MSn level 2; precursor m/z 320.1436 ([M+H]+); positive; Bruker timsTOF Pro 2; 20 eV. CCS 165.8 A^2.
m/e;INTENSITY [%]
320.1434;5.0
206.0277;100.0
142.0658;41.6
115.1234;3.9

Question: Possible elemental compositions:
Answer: C24H17N (+0.7 ppm), C16H21N3O2S (+2.7 ppm), C10H24Cl2FN5O (+6.7 ppm), C18H22ClNO2 (+7.6 ppm), C17H22NO3P (+8.1 ppm); 43 CHNOPSFCl formulas within 10 ppm
Question: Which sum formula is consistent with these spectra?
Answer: C16H21N3O2S
Question: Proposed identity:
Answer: methyl({1-[(quinolin-8-yl)methanesulfonyl]pyrrolidin-2-yl}methyl)amine
Question: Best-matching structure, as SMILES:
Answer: CNCC1CCCN1S(=O)(=O)Cc1cccc2cccnc12
